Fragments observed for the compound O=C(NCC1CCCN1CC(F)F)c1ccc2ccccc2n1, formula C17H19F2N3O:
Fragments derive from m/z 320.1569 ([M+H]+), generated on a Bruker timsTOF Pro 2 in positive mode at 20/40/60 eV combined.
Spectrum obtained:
big peaks (>30%)	128.050, 134.078, 148.094, 320.158
mid-size peaks (5-30%)	74.040, 92.031, 94.047, 120.062, 173.072
small peaks (<5%)	65.020, 101.039, 156.045
CCS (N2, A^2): 174.8
